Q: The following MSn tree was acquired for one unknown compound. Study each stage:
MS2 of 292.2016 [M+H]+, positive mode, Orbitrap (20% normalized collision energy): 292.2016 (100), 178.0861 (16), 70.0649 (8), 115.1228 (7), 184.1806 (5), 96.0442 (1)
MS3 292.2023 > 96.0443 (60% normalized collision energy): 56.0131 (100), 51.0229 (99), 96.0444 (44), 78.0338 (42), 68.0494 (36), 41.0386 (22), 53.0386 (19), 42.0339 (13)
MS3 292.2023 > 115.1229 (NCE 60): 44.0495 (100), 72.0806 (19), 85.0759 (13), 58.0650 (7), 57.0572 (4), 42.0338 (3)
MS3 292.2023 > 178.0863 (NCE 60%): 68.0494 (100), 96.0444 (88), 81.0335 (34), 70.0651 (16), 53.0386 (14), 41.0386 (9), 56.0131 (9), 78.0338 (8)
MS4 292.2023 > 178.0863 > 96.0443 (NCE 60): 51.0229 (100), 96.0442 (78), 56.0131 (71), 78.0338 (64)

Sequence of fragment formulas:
C16H26N3O2+ -(C11H20N2O)-> C5H6NO+
C16H26N3O2+ -(C10H11NO2)-> C6H15N2+
C16H26N3O2+ -(C6H14N2)-> C10H12NO2+ -(C5H6O)-> C5H6NO+
Which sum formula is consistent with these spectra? C16H25N3O2
Molecular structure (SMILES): CCN1CCN(C2CCN(C(=O)Cc3ccco3)C2)CC1
